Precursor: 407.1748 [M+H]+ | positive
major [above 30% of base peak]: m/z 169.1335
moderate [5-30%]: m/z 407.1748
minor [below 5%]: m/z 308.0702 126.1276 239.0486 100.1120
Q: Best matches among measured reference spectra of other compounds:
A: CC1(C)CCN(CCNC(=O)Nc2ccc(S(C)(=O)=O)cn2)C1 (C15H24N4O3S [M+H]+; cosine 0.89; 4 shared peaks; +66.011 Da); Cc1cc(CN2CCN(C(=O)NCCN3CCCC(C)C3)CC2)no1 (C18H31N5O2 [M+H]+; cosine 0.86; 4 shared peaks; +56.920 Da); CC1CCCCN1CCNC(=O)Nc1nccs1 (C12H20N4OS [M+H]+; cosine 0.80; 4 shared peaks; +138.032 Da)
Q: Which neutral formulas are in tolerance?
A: C24H26ClF3 (0.0 ppm), C19H26N4O4S (+0.1 ppm), C11H26Cl2F2N10 (-2.9 ppm); 71 CHNOPSFCl formulas within 5 ppm
Q: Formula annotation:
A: C19H26N4O4S
Q: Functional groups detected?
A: amide; sulfone; tertiary amine; benzene ring; piperidine
Q: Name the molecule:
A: 3-[2-(BENZENESULFONYL)ETHYL]-N-[2-(4-METHYLPIPERIDIN-1-YL)ETHYL]-1,2,4-OXADIAZOLE-5-CARBOXAMIDE
Q: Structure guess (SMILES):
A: CC1CCN(CCNC(=O)c2nc(CCS(=O)(=O)c3ccccc3)no2)CC1
Q: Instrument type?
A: Orbitrap ID-X
Q: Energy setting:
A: NCE 30%
